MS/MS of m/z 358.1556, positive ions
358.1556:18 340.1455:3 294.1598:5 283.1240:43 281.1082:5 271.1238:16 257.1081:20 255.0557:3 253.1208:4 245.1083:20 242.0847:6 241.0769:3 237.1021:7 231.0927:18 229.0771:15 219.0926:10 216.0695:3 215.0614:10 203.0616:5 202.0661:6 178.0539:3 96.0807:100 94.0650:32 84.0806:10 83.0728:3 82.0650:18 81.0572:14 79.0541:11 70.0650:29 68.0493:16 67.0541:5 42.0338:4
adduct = [M+H]+
formula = C19H20FN3O3
precursor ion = C19H21FN3O3+
class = Organoheterocyclic compounds > Quinolines and derivatives > Quinoline carboxylic acids
smiles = CN1CC2CC1CN2c1cc2c(cc1F)c(=O)c(C(=O)O)cn2C1CC1
name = Danofloxacin
instrument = Orbitrap ID-X
collision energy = 45% (normalized)
